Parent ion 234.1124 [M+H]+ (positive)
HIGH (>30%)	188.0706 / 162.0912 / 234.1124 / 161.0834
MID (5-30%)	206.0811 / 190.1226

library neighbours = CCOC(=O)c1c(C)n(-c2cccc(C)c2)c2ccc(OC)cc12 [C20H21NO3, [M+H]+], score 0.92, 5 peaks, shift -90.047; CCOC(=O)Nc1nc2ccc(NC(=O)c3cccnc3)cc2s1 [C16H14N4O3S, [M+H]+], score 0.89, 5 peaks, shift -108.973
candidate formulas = C13H15NO3 (-0.3 ppm), C8H16ClN5O (+3.4 ppm), C7H16N5O2P (+4.1 ppm); 5 CHNOPSFCl formulas within 5 ppm
formula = C13H15NO3
fragments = 206.0811 C11H12NO3+; 190.1226 C12H16NO+; 188.0706 C11H10NO2+; 162.0912 C10H12NO+; 161.0834 C10H11NO+
class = Indolecarboxylic acids and derivatives
smiles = CCOC(=O)c1c(C)n(C)c2ccc(O)cc12
name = Mecarbinate
instrument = Orbitrap ID-X
collision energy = NCE 20%
